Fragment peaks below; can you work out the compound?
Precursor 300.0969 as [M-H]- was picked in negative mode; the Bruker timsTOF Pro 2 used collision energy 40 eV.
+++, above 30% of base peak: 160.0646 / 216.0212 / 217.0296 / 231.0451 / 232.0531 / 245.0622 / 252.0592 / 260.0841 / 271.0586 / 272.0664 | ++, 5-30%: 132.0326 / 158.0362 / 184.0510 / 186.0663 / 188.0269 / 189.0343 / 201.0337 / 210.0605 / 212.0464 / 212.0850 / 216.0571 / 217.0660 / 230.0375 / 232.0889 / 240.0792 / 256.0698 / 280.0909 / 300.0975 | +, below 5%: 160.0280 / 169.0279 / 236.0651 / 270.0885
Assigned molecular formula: C13H14F3N3O2
Structure, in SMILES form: CCn1c(=O)[nH]c2cc(C(=O)N(C)CC(F)(F)F)ccc21
